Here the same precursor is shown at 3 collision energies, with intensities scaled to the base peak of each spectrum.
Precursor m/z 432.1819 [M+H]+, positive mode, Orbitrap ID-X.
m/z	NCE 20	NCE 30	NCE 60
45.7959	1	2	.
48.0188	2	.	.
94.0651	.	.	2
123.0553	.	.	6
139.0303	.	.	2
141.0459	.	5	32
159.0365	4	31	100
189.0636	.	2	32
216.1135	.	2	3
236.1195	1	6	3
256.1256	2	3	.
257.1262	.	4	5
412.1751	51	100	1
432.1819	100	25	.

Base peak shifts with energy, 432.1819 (C19H23F5N5O+) first, then 159.0365 (C6H5F2N2O+) at the top of the ramp.
Formula: C19H22F5N5O
Smiles: CN(CC1CCN(C(=O)c2cn(C)nc2C(F)F)CC1)c1cc(C(F)(F)F)ccn1
